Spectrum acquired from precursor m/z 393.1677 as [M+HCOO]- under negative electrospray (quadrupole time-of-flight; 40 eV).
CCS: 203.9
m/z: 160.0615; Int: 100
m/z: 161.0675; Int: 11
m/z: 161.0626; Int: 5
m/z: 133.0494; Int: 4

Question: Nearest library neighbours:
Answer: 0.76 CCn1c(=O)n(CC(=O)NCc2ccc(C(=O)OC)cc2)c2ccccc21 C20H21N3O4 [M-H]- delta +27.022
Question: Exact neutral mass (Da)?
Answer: 348.1699
Question: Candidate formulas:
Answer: C19H20N6O (-1.0 ppm), C12H25N6O4P (+5.8 ppm), C18H27ClF2O2 (+7.8 ppm), C16H23F3N2O3 (+9.8 ppm); 52 CHNOPSFCl formulas within 10 ppm
Question: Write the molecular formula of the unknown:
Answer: C19H20N6O
Question: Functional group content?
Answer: urea; benzene ring; pyrazole; pyrimidine
Question: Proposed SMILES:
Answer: O=C(Nc1cnn(-c2ncccn2)c1)NC(c1ccccc1)C1CCC1
